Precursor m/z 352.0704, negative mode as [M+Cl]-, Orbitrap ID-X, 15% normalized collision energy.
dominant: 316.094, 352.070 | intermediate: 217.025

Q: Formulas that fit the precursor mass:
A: C9H16N7O4P (+2.7 ppm), C8H21ClN5O4P (-3.1 ppm), C9H21Cl2N5O3 (-3.6 ppm), C16H16FN3OS (+3.7 ppm); 23 CHNOPSFCl formulas within 5 ppm
Q: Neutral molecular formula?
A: C16H16FN3OS
Q: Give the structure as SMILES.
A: c1(F)ccc(-c2cn3c(C(=O)NC(C)(C)C)csc3n2)cc1
